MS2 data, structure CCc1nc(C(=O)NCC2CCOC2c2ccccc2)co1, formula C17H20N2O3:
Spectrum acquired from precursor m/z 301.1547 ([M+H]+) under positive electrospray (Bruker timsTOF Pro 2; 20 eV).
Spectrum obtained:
124.0398 [49] 141.0664 [14] 143.0862 [17] 153.0664 [100] 161.0962 [5]
CCS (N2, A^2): 172.6
